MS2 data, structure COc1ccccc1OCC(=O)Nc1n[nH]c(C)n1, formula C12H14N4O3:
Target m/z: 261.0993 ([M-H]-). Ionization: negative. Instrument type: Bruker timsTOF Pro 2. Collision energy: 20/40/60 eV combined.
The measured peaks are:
<mz>107.0368 108.0217 123.0298 123.0446 137.0465 188.0697 203.0936 261.0990</mz>
<abundance>8 100 14 25 50 8 32 40</abundance>
<label>"C4H3N4-" "C4H2N3O-" "C4H3N4O-" "C7H7O2-" "C5H5N4O-" "" "C10H11N4O-" "C12H13N4O3-"</label>
